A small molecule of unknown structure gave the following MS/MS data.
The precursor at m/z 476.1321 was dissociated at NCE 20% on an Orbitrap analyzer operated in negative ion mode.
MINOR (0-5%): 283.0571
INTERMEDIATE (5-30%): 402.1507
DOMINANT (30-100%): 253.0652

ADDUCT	[M-H]-
FORMULA	C22H27N3O5S2
SMILES	CCCCN1C(SCC(=O)NCc2cccc(OC)c2OC)=NS(=O)(=O)c2ccccc21
